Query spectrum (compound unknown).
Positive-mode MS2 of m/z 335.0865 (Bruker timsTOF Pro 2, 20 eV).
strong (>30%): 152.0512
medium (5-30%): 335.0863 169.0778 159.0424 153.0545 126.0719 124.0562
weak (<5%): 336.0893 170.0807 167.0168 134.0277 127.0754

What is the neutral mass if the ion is [M+H]+? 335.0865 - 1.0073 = 334.0792 Da.
96 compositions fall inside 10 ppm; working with C16H15FN2O3S (+1.4 ppm; RDBE 10).
Subformula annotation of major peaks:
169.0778 C8H10FN2O+, loss of C8H6O2S
152.0512 C8H7FNO+, loss of C8H9NO2S
126.0719 C7H9FN+, loss of C9H7NO3S
124.0562 C7H7FN+, loss of C9H9NO3S
Assigned: 3-(1,1-dioxo-2,3-dihydro-1lambda6-benzothiophen-3-yl)-1-(4-fluorophenyl)-1-methylurea / C16H15FN2O3S / C(=O)(NC1CS(=O)(=O)c2ccccc21)N(C)c1ccc(F)cc1
